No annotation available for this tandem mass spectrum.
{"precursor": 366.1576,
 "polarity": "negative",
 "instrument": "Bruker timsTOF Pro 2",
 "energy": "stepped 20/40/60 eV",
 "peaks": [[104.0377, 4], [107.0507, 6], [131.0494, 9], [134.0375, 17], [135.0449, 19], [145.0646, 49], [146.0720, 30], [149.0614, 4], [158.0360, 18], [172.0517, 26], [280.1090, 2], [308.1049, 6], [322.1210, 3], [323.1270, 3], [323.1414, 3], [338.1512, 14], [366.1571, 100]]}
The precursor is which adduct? [M-H]-. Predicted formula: C19H21N5O3. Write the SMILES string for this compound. n1(-c2cccc(NC(=O)CCc3ccc(OC)c(OC)c3)c2)nnnc1C.
